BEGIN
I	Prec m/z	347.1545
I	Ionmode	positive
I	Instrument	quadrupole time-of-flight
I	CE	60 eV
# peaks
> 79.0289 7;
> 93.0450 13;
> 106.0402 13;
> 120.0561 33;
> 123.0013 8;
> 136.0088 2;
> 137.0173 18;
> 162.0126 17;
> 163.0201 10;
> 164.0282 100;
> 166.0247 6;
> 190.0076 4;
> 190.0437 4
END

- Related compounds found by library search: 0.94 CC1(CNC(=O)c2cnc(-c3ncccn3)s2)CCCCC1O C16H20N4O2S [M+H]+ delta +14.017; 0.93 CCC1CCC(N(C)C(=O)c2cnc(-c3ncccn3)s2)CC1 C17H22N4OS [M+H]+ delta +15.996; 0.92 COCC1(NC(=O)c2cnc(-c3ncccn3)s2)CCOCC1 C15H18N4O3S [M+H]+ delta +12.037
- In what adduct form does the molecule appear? [M+H]+
- Formulas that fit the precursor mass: C15H27N2O3PS (-2.2 ppm), C17H22N4O2S (+2.5 ppm), C16H24ClFN2O3 (+3.7 ppm), C19H20F2N2O2 (-6.0 ppm), C15H21F3N4S (+9.6 ppm); 69 CHNOPSFCl formulas within 10 ppm
- Formula: C17H22N4O2S
- Give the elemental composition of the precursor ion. C17H23N4O2S+
- Note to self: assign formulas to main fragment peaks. 190.0076 C8H4N3OS+; 164.0282 C7H6N3S+; 162.0126 C7H4N3S+; 137.0173 C6H5N2S+; 123.0013 C5H3N2S+; 79.0289 C4H3N2+
- For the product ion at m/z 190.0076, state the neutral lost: C9H19NO
- Any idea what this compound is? N-{2-[(2-methylcyclohexyl)oxy]ethyl}-2-(pyrimidin-2-yl)-1,3-thiazole-5-carboxamide
- Elucidated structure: CC1CCCCC1OCCNC(=O)c1cnc(-c2ncccn2)s1
